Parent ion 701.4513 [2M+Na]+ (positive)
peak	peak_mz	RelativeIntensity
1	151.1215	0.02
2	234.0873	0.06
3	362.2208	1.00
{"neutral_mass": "339.2311", "formula": "C21H29N3O", "fragments": "362.2208 C21H29N3NaO+, 234.0873 C14H13NNaO+", "smiles": "CC(Cc1ccc2ccccc2c1)NC(=O)N1CCC(CN(C)C)C1", "instrument": "Bruker timsTOF Pro 2", "collision_energy": "stepped 20/40/60 eV", "ccs": "260.2"}
